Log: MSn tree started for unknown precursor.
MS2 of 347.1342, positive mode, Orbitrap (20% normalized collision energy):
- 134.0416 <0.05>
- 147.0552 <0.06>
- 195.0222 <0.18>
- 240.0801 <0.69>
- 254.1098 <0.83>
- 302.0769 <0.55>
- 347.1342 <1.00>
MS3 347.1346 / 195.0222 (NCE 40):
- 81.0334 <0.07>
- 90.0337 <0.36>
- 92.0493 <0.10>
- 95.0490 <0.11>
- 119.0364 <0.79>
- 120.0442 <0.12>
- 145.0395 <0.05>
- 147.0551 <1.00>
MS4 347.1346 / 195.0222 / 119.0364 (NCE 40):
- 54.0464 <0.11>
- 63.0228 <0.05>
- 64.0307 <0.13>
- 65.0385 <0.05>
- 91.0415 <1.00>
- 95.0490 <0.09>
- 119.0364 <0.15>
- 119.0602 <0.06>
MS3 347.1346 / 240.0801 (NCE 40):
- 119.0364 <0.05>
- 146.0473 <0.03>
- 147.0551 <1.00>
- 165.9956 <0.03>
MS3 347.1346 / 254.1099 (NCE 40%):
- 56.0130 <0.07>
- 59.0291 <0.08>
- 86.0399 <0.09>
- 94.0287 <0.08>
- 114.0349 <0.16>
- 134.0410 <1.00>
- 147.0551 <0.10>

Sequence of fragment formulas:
C14H21F2N4O2S+, minus C6H14F2N2 gives C8H7N2O2S+, minus CH2NOS gives C7H5NO+
C14H21F2N4O2S+, minus C4H7F2N gives C10H14N3O2S+
- Precursor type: [M+H]+
- Which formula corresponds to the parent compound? C14H20F2N4O2S
- What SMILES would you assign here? CN=S(=O)(c1ccc(NC(=O)N2CCC(F)(F)C2)cc1)N(C)C
